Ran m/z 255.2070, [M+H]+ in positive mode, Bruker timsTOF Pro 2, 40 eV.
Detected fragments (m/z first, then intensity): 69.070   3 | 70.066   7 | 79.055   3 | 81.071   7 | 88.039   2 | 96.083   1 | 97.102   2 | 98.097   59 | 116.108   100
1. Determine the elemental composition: C14H26N2O2
2. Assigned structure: O=C(NC1CCCCCC1)N1CCCC(CO)C1
3. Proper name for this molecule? N-cycloheptyl-3-(hydroxymethyl)piperidine-1-carboxamide
